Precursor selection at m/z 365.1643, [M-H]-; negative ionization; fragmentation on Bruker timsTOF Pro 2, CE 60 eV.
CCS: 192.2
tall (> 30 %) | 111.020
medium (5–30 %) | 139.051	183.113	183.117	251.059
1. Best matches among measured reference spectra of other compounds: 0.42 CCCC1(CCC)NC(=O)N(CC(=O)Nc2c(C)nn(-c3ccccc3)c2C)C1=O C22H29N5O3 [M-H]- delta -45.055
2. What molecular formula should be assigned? C17H26N4O3S
3. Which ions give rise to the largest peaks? 183.113 C9H15N2O2-; 139.051 C6H7N2O2-
4. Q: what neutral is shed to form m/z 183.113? C8H10N2OS
5. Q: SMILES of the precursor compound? CCCC1(CCC)NC(=O)N(Cc2csc(N(CC)C(C)=O)n2)C1=O
